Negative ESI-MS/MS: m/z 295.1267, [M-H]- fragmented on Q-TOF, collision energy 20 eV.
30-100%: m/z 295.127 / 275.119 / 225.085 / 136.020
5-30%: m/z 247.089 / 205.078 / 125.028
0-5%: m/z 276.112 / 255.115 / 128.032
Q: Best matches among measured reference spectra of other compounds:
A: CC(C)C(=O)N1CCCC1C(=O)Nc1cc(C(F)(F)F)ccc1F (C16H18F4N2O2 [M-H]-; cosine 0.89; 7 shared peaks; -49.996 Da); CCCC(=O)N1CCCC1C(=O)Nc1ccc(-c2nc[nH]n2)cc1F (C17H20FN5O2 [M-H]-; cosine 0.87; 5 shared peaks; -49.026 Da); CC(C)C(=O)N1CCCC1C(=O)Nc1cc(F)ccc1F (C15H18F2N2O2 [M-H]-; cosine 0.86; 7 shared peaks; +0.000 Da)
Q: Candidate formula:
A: C15H18F2N2O2
Q: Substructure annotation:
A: amide, benzene ring, pyrrolidine, aryl fluoride
Q: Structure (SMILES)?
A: C1(C(=O)Nc2ccc(F)cc2F)CCCN1C(=O)C(C)C
Q: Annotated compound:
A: N-(2,4-difluorophenyl)-1-(2-methylpropanoyl)pyrrolidine-2-carboxamide
